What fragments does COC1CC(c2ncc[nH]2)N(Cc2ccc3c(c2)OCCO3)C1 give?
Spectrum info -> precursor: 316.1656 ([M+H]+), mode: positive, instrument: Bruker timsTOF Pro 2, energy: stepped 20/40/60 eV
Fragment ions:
77.0387(7)
91.0544(2)
93.0700(2)
105.0339(3)
121.0652(5)
123.0445(10)
149.0605(100)
248.1290(22)
316.1661(7)
Collision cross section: 172.8
